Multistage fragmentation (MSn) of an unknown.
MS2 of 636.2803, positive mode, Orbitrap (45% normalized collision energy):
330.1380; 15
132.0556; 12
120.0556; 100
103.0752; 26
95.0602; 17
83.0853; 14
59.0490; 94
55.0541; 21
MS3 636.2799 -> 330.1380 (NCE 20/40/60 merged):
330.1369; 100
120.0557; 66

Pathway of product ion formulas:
C30H43ClN5O8+ -(C12H22N2O7)-> C18H21ClN3O+
- By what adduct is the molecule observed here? [M]+
- Suggest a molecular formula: C30H43ClN5O8+
- What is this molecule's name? Teglarinad
- Candidate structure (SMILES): COCCOCCOCCOCCOC(=O)OC[n+]1ccc(NC(=NCCCCCCOc2ccc(Cl)cc2)NC#N)cc1
